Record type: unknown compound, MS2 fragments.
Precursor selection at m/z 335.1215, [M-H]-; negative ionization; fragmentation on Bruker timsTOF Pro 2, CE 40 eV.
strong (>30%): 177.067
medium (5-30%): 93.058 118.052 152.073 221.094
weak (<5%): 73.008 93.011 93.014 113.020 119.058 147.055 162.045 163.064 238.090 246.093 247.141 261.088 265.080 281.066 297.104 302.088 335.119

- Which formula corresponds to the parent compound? C17H18F2N2O3
- Structure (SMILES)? COC(=O)c1c(C)[nH]c(C(=O)NC(C)c2ccc(F)cc2F)c1C
- Compound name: methyl 5-{[1-(2,4-difluorophenyl)ethyl]carbamoyl}-2,4-dimethyl-1H-pyrrole-3-carboxylate
